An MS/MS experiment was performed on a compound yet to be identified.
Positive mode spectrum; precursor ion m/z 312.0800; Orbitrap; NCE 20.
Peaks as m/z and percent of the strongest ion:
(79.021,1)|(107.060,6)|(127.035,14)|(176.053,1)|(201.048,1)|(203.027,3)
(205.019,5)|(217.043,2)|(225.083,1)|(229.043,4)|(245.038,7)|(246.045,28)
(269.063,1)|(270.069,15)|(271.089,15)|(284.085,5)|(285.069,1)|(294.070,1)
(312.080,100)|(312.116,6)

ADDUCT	[M+H]+
NEUTRAL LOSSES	CO (carbon monoxide) to 284.085
FORMULA	C16H13N3O2S
RDBE	12
GROUPS	furan, thiophene, pyrimidine
SMILES	Cc1ccc(-c2csc3nc(C)n(-n4cccc4)c(=O)c23)o1
NAME	2-methyl-5-(5-methyl-2-furanyl)-3-(1-pyrrolyl)-4-thieno[2,3-d]pyrimidinone
